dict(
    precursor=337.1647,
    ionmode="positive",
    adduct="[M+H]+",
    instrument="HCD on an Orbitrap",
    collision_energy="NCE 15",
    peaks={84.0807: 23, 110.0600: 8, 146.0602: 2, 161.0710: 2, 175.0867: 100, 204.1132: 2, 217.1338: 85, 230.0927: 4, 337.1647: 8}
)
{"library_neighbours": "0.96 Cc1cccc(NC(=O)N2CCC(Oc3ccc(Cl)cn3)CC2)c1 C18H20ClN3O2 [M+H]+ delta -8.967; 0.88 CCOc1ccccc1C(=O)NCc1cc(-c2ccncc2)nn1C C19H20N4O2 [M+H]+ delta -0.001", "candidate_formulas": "C12H17FN10O (+1.0 ppm), C19H28OS2 (-2.2 ppm), C19H20N4O2 (-3.6 ppm), C15H16N10 (+4.4 ppm), C11H22ClFN8O (-4.4 ppm); 24 CHNOPSFCl formulas within 5 ppm", "formula": "C19H20N4O2", "diagnostic_ions": "84.0807 = tetrahydropyridinium (piperidine type)", "smiles": "Cc1cccc(NC(=O)N2CCC(Oc3ncccc3C#N)CC2)c1"}
